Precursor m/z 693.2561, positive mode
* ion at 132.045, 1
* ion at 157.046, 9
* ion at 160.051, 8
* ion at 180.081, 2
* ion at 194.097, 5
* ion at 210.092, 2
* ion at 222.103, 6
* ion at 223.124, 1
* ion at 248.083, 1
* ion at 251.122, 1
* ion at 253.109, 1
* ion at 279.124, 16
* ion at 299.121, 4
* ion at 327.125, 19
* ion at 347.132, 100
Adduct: [2M+H]+
Formula: C17H16F2N4O2
Fragments: 327.125 C17H16FN4O2+, 279.124 C16H15N4O+, 160.051 C8H6N3O+
Rdbe: 11
Smiles: c1c(C(=O)N(C)Cc2cccc(OC(F)F)c2)ccc2c1nnn2C
Name: N-{[3-(difluoromethoxy)phenyl]methyl}-N,1-dimethyl-1H-1,2,3-benzotriazole-5-carboxamide
Instrument: Bruker timsTOF Pro 2
Collision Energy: stepped 20/40/60 eV
Ccs: 247.0
